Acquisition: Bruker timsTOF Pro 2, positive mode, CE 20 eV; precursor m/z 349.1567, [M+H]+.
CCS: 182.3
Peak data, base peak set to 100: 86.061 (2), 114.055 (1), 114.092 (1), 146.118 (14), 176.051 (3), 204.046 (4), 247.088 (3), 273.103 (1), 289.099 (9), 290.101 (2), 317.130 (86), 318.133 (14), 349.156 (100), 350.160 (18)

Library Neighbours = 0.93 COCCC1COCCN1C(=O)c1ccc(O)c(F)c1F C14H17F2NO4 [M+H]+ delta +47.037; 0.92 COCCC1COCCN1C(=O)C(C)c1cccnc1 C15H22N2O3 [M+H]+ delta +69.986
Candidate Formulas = C15H22F2N2O5 (-0.7 ppm), C18H21FN2O4 (+2.6 ppm), C19H22F2N2S (+6.5 ppm); 69 CHNOPSFCl formulas within 10 ppm
Formula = C18H21FN2O4
Fragments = 317.130 C17H18FN2O3+; 289.099 C15H14FN2O3+; 146.118 C7H16NO2+
Neutral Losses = CH4O (methanol) to 317.130
Smiles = c1cc(F)ccc1-c1nc(CC(=O)N2CCOCC2CCOC)co1
